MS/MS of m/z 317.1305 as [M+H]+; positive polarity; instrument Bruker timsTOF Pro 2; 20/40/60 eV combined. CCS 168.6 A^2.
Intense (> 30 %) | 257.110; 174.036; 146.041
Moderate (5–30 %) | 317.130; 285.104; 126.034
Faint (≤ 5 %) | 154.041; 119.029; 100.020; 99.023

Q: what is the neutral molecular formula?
C17H17FN2O3
Output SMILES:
COC(=O)C1CCCCN1C(=O)c1cc(F)cc2cccnc12
Identified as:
methyl 1-(6-fluoroquinoline-8-carbonyl)piperidine-2-carboxylate
